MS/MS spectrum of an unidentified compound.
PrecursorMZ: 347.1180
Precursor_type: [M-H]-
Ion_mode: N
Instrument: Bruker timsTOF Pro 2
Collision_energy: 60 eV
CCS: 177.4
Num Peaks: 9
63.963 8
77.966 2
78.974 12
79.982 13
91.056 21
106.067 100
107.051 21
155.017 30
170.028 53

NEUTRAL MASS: 348.1256
FRAGMENTS: 170.028 C7H8NO2S-; 155.017 C7H7O2S-; 106.067 C7H8N-; 91.056 C7H7-; 79.982 H2NO2S-; 78.974 HNO2S-; 63.963 O2S-
FORMULA: C16H20N4O3S
SMILES: Cc1cccc(S(=O)(=O)NC2CCC(=O)NC2c2ccnn2C)c1
NAME: 3-methyl-N-[(2R,3R)-2-(1-methyl-1H-pyrazol-5-yl)-6-oxopiperidin-3-yl]benzene-1-sulfonamide
